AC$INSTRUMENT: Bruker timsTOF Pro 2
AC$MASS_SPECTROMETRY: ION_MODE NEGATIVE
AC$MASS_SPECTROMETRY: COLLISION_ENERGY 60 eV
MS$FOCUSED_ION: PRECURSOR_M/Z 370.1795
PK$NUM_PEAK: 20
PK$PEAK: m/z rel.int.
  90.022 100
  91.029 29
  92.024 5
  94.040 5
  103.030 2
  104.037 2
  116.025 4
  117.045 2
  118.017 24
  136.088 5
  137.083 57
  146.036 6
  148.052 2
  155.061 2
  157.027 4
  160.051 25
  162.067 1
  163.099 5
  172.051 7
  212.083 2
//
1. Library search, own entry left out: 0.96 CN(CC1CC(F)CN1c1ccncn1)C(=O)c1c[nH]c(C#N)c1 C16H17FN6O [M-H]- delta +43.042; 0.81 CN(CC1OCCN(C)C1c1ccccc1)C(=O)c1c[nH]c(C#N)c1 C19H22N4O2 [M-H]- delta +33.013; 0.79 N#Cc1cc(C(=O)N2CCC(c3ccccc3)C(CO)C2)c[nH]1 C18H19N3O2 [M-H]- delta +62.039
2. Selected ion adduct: [M-H]-
3. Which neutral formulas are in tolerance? C14H27F2N3O6 (0.0 ppm), C18H22FN7O (-0.6 ppm), C10H26FN9O3S (+1.2 ppm), C16H32F2NO2PS (+2.2 ppm), C18H27F2N3OS (+6.7 ppm); 59 CHNOPSFCl formulas within 10 ppm
4. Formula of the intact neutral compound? C18H22FN7O
5. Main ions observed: 160.051 C8H6N3O-, 137.083 C6H9N4-, 91.029 C5H3N2-
6. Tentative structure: CN(CC1CC(F)CN1c1ccnc(N(C)C)n1)C(=O)c1c[nH]c(C#N)c1
